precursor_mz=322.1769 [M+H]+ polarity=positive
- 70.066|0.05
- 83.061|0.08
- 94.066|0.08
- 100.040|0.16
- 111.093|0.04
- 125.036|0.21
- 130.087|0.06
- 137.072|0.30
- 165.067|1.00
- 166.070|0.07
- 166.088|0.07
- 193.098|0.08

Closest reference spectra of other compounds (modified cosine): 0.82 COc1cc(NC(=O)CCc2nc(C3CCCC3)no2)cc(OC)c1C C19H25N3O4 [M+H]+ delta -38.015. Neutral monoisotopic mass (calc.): 321.1689. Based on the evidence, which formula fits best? C16H23N3O4. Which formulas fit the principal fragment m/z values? 193.098 C10H13N2O2+, 165.067 C8H9N2O2+, 137.072 C7H9N2O+, 125.036 C5H5N2O2+, 100.040 C4H6NO2+. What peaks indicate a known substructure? 70.066 = pyrrolinium (proline/pyrrolidine immonium). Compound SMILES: O=C(O)CC1CCCN1C(=O)CCc1nc(C2CCCC2)no1. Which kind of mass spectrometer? Bruker timsTOF Pro 2. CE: 40 eV. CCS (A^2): 176.3.
